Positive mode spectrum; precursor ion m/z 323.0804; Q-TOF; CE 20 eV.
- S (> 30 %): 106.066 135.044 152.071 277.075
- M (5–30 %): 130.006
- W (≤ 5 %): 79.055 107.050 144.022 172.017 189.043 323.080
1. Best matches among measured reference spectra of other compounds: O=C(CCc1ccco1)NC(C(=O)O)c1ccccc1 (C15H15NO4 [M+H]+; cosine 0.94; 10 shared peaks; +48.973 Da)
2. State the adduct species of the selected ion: [M+H]+
3. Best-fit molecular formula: C15H15ClN2O4
4. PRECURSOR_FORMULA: C15H16ClN2O4+
5. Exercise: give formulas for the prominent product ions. 277.075 C14H14ClN2O2+, 189.043 C7H10ClN2O2+, 152.071 C8H10NO2+, 144.022 C6H7ClNO+, 135.044 C8H7O2+, 130.006 C5H5ClNO+, 107.050 C7H7O+, 106.066 C7H8N+
6. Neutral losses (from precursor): CH2O2 (formic acid (or H2O + CO)) to 277.075
7. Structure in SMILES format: Cc1noc(Cl)c1CCC(=O)NC(C(=O)O)c1ccccc1
8. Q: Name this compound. (2S)-2-[3-(5-chloro-3-methyl-1,2-oxazol-4-yl)propanamido]-2-phenylacetic acid
